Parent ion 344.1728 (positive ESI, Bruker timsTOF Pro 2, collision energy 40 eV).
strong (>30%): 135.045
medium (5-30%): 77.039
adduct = [M+H]+
candidate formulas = C9H23ClFN9O2 (+2.3 ppm), C17H21N5O3 (+3.2 ppm), C14H25ClF3N3O (+5.0 ppm), C12H30ClN5S2 (+7.0 ppm), C14H27F2NO4S (+7.7 ppm); 41 CHNOPSFCl formulas within 10 ppm
formula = C17H21N5O3
diagnostic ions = 135.045 = methylenedioxybenzyl or methoxybenzoyl; 77.039 = phenyl
rdbe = 10
smiles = COc1ccccc1C(=O)NCC(=O)NC1CCc2nnc(C)n2C1
name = 2-[(2-methoxyphenyl)formamido]-N-{3-methyl-5H,6H,7H,8H-[1,2,4]triazolo[4,3-a]pyridin-6-yl}acetamide
